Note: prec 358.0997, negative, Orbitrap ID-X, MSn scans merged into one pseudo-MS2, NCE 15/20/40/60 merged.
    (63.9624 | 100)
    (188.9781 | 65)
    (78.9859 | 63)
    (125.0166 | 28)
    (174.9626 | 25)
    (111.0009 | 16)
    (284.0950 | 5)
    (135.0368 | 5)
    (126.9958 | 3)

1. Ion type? [M-H]-
2. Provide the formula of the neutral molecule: C15H22ClN3O3S
3. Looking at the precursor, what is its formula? C15H21ClN3O3S-
4. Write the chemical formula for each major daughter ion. 188.9781 C7H6ClO2S-; 174.9626 C6H4ClO2S-; 111.0009 C6H4Cl-; 78.9859 CH3O2S-; 63.9624 O2S-
5. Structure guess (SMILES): CCN1CCN(C(=O)NCCS(=O)(=O)c2ccc(Cl)cc2)CC1
